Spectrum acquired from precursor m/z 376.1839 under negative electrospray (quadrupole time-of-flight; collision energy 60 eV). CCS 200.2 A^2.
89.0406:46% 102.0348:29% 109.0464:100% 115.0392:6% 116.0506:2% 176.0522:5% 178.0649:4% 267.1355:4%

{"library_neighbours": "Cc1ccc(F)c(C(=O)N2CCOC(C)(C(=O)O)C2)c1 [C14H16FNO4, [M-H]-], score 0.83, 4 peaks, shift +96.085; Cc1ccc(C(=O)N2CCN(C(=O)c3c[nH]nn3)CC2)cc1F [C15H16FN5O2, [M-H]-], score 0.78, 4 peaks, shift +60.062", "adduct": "[M-H]-", "formula": "C23H24FN3O", "smiles": "Cc1cc(F)ccc1C(=O)NC1CC2CCC(C1)N2Cc1ccc(C#N)cc1"}
